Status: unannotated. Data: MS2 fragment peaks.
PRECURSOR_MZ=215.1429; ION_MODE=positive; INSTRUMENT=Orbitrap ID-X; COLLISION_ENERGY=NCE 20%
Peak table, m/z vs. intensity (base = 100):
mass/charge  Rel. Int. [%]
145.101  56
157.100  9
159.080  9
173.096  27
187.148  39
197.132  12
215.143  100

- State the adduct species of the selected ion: [M+H-2H2O]+
- Neutral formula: C15H22O3
- Deduced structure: CC1=CC(=O)C(=C(C)C)CC2(O)C1CCC2(C)O
- Compound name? Procurcumadiol
- What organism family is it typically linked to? Zingiberaceae
